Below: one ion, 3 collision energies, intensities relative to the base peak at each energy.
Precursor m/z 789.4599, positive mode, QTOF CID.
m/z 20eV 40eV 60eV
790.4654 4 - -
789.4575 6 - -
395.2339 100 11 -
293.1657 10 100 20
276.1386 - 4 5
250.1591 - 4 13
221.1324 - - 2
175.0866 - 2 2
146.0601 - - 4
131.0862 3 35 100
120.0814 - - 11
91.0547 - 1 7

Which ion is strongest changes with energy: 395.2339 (C24H31N2O3+) at the low end, 131.0862 (C10H11+) at the high end.
{"adduct": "[2M+H]+", "formula": "C24H30N2O3", "smiles": "O=C(NCc1ccc(COC2CCOCC2)cc1)NCc1ccc(C2CC2)cc1"}
